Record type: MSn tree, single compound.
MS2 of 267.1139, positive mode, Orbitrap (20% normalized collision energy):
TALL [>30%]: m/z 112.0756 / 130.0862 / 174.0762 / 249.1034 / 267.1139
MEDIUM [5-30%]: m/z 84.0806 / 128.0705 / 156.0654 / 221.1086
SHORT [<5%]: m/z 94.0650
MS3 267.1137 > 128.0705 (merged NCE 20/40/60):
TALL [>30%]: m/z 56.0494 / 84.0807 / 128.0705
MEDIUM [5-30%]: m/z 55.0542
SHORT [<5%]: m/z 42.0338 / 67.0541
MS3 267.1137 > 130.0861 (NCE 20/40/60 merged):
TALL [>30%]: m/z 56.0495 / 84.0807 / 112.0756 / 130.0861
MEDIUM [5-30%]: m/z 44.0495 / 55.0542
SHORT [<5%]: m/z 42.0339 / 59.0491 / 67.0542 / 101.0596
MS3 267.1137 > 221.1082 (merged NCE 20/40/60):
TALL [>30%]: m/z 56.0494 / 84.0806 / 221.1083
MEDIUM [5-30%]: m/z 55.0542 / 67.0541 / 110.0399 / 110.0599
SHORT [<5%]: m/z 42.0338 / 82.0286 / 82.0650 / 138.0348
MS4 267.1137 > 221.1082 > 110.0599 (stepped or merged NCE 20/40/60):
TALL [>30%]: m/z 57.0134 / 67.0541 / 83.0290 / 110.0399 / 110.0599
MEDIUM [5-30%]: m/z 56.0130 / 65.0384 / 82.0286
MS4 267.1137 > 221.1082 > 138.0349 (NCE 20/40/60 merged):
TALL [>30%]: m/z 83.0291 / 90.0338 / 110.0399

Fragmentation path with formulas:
C13H16FN2O3+ -(C7H6FNO)-> C6H10NO2+
C13H16FN2O3+ -(C7H4FNO)-> C6H12NO2+
C13H16FN2O3+ -(CH2O2)-> C12H14FN2O+ -(C6H6FN)-> C6H8NO+
C13H16FN2O3+ -(CH2O2)-> C12H14FN2O+ -(C5H9N)-> C7H5FNO+
1. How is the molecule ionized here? [M+H]+
2. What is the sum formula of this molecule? C13H15FN2O3
3. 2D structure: C1(C(=O)O)CCCN(C(=O)Nc2ccccc2F)C1
